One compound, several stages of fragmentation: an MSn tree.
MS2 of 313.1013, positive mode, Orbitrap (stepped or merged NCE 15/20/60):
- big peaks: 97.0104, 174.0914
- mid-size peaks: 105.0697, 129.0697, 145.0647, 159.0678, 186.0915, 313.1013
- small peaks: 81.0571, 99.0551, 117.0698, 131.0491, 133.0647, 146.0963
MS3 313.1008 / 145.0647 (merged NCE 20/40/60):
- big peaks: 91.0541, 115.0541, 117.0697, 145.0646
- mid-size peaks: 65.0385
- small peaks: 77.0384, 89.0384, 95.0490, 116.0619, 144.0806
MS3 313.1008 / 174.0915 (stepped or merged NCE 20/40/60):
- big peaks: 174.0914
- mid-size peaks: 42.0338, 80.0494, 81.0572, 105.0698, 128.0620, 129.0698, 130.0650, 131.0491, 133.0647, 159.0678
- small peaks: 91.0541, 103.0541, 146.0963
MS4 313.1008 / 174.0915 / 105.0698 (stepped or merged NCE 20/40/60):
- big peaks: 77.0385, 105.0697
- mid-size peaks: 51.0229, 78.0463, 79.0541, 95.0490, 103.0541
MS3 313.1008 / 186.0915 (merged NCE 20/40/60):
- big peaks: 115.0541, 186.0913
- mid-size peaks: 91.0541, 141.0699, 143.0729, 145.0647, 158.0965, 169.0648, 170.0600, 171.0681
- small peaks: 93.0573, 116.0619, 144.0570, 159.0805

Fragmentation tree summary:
C17H17N2O2S+, minus C7H8N2OS gives C10H9O+
C17H17N2O2S+, minus C6H5NOS gives C11H12NO+, minus C3H3NO gives C8H9+
C17H17N2O2S+, minus C5H5NOS gives C12H12NO+
{"adduct": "[M+H-H2O]+", "formula": "C17H18N2O3S", "smiles": "CC(O)(CNC(=O)NCc1cccs1)c1cc2ccccc2o1"}
